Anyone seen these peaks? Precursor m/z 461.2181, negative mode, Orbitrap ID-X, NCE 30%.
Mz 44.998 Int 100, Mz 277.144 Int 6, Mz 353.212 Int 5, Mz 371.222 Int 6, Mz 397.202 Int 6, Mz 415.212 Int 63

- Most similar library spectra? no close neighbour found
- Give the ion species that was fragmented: [M+HCOO]-
- Deduce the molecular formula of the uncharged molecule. C24H32O6
- Determine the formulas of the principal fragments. 415.212 C24H31O6-; 397.202 C24H29O5-; 371.222 C23H31O4-; 353.212 C23H29O3-; 277.144 C16H21O4-
- State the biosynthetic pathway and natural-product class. Terpenoids; Steroids; Bufadienolides
- Structure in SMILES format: O=C1C2C(CCC3CC(O)CCC32C)C2(O)CCC(c3ccc(=O)oc3)C2(C)C1O
